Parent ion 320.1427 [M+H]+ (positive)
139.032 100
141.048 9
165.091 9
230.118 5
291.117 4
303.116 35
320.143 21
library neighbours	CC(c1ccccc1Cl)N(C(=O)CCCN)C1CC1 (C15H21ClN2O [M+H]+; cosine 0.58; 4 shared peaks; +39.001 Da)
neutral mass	319.1354
formula	C16H21N3O2S
precursor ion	C16H22N3O2S+
fragments	303.116 C16H19N2O2S+, 165.091 C10H13O2+, 141.048 C6H9N2S+, 139.032 C6H7N2S+
smiles	COc1ccc(CCNCc2cnc(SC)nc2)cc1OC
instrument	Orbitrap ID-X
collision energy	NCE 15
